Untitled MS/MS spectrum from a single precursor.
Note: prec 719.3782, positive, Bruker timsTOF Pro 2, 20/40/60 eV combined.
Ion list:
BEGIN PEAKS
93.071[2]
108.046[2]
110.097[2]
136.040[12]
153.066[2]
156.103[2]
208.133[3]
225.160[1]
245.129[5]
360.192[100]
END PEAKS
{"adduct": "[2M+H]+", "neutral_mass": "359.1845", "precursor_ion": "C38H51N6O8+", "fragments": "360.192 C19H26N3O4+; 245.129 C14H17N2O2+; 136.040 C7H6NO2+", "formula": "C19H25N3O4", "rdbe": "9", "groups": "amide, methoxy, piperidine, pyrrolidine", "smiles": "COC1(C(=O)NC2CC3CCC(C2)N3C(=O)c2conc2C2CC2)CC1"}
